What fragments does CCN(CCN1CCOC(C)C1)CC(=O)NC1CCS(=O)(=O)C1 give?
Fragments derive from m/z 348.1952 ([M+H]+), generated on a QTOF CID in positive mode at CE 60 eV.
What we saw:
-----
128.1073|100 "C7H14NO+"
100.0759|46 "C5H10NO+"
84.0809|27 "C5H10N+"
98.0967|18 "C6H12N+"
70.0653|17 "C4H8N+"
113.0834|10 "C6H11NO+"
72.0808|10 "C4H10N+"
102.0917|9 "C5H12NO+"
82.0649|7 "C5H8N+"
110.0962|5 "C7H12N+"
145.0072|5
98.0601|3 "C5H8NO+"
148.0429|3 "C5H10NO2S+"
86.0603|2 "C4H8NO+"
100.1128|2 "C6H14N+"
-----
Ion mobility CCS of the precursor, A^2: 182.7
